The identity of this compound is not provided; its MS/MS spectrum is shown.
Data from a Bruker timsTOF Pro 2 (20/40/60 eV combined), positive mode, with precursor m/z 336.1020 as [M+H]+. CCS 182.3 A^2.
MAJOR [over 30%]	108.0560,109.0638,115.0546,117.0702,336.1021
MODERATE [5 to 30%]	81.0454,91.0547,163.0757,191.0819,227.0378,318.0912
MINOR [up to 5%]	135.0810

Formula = C15H17N3O4S
Smiles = CC(C)(C(=O)O)c1ccc(S(=O)(=O)NCc2ncccn2)cc1
